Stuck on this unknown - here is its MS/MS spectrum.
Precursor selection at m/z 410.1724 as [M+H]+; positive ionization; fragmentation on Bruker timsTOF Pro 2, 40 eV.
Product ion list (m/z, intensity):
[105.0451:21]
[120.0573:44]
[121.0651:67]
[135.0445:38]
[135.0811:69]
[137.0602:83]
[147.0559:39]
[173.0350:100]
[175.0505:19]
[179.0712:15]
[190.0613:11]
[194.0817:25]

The [M+H]+ assignment implies a neutral mass of 410.1724 - 1.0073 = 409.1651 Da.
Of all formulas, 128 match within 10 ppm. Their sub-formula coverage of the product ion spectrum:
C19H24FN3O6 +0.5 ppm, 100%
C17H24ClF4N5 -1.3 ppm, 92%
C15H23N9O3S +1.6 ppm, 100%
C20H20FN7O2 -2.8 ppm, 97%
C22H23N3O5 +3.3 ppm, 100%
Result: C22H23N3O5 (+3.3 ppm, RDBE 13). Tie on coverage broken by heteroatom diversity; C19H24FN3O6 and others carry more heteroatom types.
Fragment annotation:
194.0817 C10H12NO3+, loss of C12H12N2O2
190.0613 C9H8N3O2+, loss of C13H16O3
179.0712 C10H11O3+, loss of C12H13N3O2
175.0505 C9H7N2O2+, loss of C13H17NO3
173.0350 C9H5N2O2+, loss of C13H19NO3
147.0559 C8H7N2O+, loss of C14H17NO4
135.0811 C9H11O+, loss of C13H13N3O4
121.0651 C8H9O+, loss of C14H15N3O4
Which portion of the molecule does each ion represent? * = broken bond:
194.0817 *NC(CC(=O)O*)c1ccc(OC)cc1
190.0613 *NC(=O)c1cnc2ccccn2c1=O
179.0712 *OC(=O)CC(*)c1ccc(OC)cc1
175.0505 *C(=O)c1cnc2ccccn2c1=O
The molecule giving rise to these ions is O(C)c1ccc(C(CC(=O)OC(C)C)NC(=O)c2cnc3ccccn3c2=O)cc1 (C22H23N3O5).
